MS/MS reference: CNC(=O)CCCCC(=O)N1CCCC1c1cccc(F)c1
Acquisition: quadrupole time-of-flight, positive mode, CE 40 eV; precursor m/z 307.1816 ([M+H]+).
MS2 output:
149.0765 100 C10H10F+
248.1449 49 C15H19FNO+
114.0916 43 C6H12NO+
109.0452 21 C7H6F+
166.1031 12 C10H13FN+
111.0444 8 C6H7O2+
142.0866 6 C7H12NO2+
129.0707 5
134.0529 4 C9H7F+
147.0609 4 C10H8F+
96.0812 4 C6H10N+
100.0764 3 C5H10NO+
Collision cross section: 172.2
